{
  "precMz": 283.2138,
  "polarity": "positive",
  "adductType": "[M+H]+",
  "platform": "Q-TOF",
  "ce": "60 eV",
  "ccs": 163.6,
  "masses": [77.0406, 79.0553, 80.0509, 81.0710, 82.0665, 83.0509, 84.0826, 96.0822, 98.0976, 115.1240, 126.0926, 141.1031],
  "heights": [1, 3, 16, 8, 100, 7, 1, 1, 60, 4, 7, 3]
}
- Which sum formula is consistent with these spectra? C14H26N4O2
- Tentative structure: C1(CNC(N)=O)CCCCN1C(=O)CC1CCNCC1
